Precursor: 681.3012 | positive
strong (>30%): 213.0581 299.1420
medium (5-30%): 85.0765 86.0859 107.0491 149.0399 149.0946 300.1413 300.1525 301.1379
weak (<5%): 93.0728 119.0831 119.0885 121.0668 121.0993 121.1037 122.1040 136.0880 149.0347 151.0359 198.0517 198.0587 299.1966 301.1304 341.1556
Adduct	[2M+H]+
Formula	C16H24N2O4S
Groups	amide; methoxy; sulfonamide; benzene ring; piperazine
Smiles	COc1ccc(C(C)C)cc1S(=O)(=O)N1CCN(C(C)=O)CC1
Instrument	Bruker timsTOF Pro 2
Collision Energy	60 eV
Ccs	259.6
